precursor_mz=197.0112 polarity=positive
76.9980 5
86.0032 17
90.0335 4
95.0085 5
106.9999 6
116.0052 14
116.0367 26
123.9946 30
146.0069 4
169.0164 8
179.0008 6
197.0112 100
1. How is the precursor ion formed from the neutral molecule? [M+H]+
2. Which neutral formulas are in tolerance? C8H5ClN2O2 (-0.2 ppm), C7H5N2O3P (+0.7 ppm), C5H8O6S (-1.2 ppm), C4H3F3N4S (+4.4 ppm); 5 CHNOPSFCl formulas within 5 ppm
3. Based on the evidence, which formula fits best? C8H5ClN2O2
4. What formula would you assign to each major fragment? 179.0008 C8H4ClN2O+; 169.0164 C7H6ClN2O+; 116.0367 C7H4N2+
5. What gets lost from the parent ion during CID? H2O (water) to 179.0008, CO (carbon monoxide) to 169.0164
6. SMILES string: O=C(O)c1cc2c(Cl)cccn2n1
7. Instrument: Orbitrap ID-X
8. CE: stepped or merged NCE 20/60
